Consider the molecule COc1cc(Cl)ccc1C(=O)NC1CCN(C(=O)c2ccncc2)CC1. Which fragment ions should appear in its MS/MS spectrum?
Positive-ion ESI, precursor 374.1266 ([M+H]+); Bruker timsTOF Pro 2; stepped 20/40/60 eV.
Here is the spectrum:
Intense, over 30%:
169.006; 374.127
Moderate, 5 to 30%:
79.042; 80.050; 111.000; 125.987; 135.056; 189.103
Faint, up to 5%:
78.034; 82.065; 106.029; 106.065; 107.036
